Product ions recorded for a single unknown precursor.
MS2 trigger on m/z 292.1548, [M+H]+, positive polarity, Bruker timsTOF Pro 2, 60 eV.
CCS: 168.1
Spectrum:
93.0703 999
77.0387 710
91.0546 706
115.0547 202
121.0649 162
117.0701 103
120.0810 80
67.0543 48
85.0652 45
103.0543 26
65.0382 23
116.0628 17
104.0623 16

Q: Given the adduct [M+H]+, what is the neutral mass? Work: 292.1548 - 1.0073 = 291.1475 Da.
Of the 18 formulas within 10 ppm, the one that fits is C16H21NO4 (+1.6 ppm, RDBE 7).
Consistent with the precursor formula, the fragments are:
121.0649 C8H9O+, loss of C8H13NO3
120.0810 C8H10N+, loss of C8H12O4
117.0701 C9H9+, loss of C7H13NO4
115.0547 C9H7+, loss of C7H15NO4
93.0703 C7H9+, loss of C9H13NO4
91.0546 C7H7+, loss of C9H15NO4; benzyl/tropylium
85.0652 C5H9O+, loss of C11H13NO3
77.0387 C6H5+, loss of C10H17NO4; phenyl
67.0543 C5H7+, loss of C11H15NO4
Annotation: Cc1ccccc1C(CC(=O)O)NC(=O)C1CCOCC1, C16H21NO4
